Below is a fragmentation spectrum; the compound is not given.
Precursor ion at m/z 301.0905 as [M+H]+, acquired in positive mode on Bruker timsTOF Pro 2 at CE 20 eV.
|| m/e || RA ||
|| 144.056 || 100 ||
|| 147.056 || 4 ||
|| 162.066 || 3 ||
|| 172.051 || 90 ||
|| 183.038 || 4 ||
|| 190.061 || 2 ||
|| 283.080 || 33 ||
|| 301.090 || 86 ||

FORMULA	C15H10F2N4O
SMILES	c1(-n2cccn2)ccnc(C(=O)Nc2ccc(F)cc2F)c1
